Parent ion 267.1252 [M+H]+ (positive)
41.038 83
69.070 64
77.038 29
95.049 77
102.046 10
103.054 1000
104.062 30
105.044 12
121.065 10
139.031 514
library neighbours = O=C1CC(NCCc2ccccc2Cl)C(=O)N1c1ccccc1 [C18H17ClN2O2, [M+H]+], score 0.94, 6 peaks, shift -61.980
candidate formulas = C12H15FN4O2 (+0.1 ppm), C13H19N2O2P (-1.8 ppm), C14H19ClN2O (-2.5 ppm), C7H15F5N4O (+5.0 ppm); 9 CHNOPSFCl formulas within 5 ppm
formula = C14H19ClN2O
fragments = 139.031 C8H8Cl+; 103.054 C8H7+; 95.049 C6H7O+; 69.070 C5H9+; 41.038 C3H5+
diagnostic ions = 77.038 = phenyl
groups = urea; benzene ring; aryl chloride
smiles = O=C(NCCc1cccc(Cl)c1)NCC1CCC1
instrument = Orbitrap ID-X
collision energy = 60% (normalized)
